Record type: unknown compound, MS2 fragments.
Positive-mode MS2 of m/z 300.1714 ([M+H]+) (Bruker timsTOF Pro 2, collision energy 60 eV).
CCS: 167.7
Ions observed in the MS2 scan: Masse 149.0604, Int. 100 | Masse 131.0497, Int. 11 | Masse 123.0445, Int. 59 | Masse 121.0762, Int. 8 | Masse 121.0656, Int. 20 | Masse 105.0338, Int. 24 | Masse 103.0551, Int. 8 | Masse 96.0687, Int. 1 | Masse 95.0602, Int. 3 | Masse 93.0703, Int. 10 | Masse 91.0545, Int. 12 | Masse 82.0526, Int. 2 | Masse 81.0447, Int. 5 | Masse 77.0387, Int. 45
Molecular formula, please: C17H21N3O2
Output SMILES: c1cn2c(n1)CCC(CNCc1ccc3c(c1)OCCO3)C2
